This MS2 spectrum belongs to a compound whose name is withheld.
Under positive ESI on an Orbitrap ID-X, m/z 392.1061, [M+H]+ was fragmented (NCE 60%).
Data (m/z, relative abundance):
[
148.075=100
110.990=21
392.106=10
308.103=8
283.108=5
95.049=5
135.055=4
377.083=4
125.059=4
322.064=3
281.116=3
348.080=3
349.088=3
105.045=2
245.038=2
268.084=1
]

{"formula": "C21H17N3O3S", "smiles": "COc1ccc(-n2c(C)nc3ccc(NC(=O)c4cccs4)cc3c2=O)cc1"}
